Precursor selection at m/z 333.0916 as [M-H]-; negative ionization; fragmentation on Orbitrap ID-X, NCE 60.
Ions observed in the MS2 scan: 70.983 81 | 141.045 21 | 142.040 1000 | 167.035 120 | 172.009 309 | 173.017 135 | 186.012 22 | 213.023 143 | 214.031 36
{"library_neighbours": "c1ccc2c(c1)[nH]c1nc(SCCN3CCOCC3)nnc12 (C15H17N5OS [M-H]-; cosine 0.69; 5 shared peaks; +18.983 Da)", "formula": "C17H14N6S", "fragments": "213.023 C10H5N4S-, 173.017 C9H5N2S-, 172.009 C9H4N2S-", "smiles": "c1ccc(CNc2nc(-c3cccc(-n4cnnn4)c3)cs2)cc1"}
